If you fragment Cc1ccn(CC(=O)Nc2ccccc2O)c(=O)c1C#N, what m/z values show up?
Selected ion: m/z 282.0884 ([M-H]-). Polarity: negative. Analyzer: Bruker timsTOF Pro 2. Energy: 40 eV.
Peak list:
(104.051,25) (105.046,35) (107.038,30) (108.045,255) (118.029,51) (133.041,1000) (134.025,375) (145.041,23)
Collision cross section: 167.4
